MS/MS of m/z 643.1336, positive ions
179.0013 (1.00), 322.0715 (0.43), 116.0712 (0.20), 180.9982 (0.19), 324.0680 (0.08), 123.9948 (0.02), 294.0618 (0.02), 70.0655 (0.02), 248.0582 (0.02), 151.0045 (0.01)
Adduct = [2M+H]+
Neutral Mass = 321.0629
Formula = C13H12ClN5O3
Fragments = 116.0712 C5H10NO2+
Smiles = C(=O)(c1ccc(-n2cnnn2)cc1Cl)N1CCCC1C(=O)O
Name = (2R)-1-[2-chloro-4-(1H-1,2,3,4-tetrazol-1-yl)benzoyl]pyrrolidine-2-carboxylic acid
Instrument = Bruker timsTOF Pro 2
Collision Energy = 20/40/60 eV combined
Ccs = 234.4
